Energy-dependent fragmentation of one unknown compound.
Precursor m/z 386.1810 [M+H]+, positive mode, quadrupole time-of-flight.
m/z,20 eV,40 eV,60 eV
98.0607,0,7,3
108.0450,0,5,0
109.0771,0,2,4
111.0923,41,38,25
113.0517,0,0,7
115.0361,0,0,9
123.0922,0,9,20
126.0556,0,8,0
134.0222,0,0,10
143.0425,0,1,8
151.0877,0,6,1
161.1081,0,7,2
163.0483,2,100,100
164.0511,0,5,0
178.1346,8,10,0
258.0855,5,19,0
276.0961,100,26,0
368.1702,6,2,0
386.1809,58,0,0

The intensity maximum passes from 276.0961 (C11H13F3N3O2+) at low energy to 163.0483 (C6H6F3N2+) at high energy.
{"fragments": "276.0961 C11H13F3N3O2+; 258.0855 C11H11F3N3O+; 163.0483 C6H6F3N2+; 134.0222 C5H3F3N+; 111.0923 C6H11N2+", "formula": "C17H22F3N5O2", "smiles": "n1c(C(F)(F)F)cc(C)n1CC(=O)NC1CCOC1c1c(C)nn(C)c1C"}
